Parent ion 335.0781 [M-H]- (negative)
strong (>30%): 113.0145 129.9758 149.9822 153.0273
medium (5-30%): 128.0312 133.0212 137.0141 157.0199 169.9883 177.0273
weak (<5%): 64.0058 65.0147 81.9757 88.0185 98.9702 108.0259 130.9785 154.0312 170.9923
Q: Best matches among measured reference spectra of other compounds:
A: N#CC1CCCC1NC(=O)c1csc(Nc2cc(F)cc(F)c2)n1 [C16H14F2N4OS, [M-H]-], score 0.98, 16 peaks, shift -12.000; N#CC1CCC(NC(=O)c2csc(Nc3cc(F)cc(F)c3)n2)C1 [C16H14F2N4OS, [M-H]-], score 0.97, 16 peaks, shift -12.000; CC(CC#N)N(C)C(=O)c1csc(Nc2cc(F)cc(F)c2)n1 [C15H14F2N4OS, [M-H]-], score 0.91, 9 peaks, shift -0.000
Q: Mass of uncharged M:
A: 336.0856
Q: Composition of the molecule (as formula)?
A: C15H14F2N4OS
Q: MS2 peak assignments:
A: 128.0312 C6H4F2N-; 108.0259 C6H3FN-
Q: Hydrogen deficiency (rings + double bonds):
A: 10
Q: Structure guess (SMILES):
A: CC(C)(C#N)CNC(=O)c1csc(Nc2cc(F)cc(F)c2)n1
Q: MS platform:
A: Bruker timsTOF Pro 2
Q: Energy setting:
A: 60 eV
Q: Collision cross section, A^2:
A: 175.2
